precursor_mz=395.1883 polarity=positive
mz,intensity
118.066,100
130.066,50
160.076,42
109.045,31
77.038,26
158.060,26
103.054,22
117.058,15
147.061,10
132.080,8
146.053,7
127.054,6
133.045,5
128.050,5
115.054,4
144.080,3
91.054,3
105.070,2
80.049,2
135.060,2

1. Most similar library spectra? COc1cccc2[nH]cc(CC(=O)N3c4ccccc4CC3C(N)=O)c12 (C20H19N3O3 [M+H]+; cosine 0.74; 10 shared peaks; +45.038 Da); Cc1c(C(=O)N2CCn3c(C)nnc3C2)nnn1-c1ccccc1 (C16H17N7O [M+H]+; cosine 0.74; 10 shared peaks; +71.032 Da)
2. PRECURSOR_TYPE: [M+H]+
3. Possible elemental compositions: C22H23FN4O2 (+1.3 ppm), C22H31FOS2 (+2.5 ppm), C12H30ClF2N6O2P (-3.6 ppm), C17H23F5N4O (+4.6 ppm), C25H30S2 (+5.4 ppm); 99 CHNOPSFCl formulas within 10 ppm
4. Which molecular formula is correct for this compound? C22H23FN4O2
5. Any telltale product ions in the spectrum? 109.045 = fluorobenzyl; 91.054 = benzyl/tropylium; 77.038 = phenyl
6. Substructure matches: amide, alcohol, benzene ring, piperidine, aryl fluoride
7. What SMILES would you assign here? Cc1c(C(=O)N2CCC(O)(Cc3cccc(F)c3)CC2)nnn1-c1ccccc1
8. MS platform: Bruker timsTOF Pro 2
9. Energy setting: 60 eV
10. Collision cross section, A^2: 200.2
